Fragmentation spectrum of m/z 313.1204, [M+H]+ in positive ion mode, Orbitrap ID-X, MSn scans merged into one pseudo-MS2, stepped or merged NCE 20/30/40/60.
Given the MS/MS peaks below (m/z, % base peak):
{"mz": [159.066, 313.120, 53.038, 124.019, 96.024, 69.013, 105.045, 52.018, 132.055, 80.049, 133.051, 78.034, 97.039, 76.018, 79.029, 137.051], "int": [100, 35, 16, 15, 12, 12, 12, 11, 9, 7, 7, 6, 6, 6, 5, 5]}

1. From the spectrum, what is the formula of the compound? C15H13FN6O
2. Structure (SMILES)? CN(C(=O)c1ccncc1F)C1CN(c2nccnc2C#N)C1
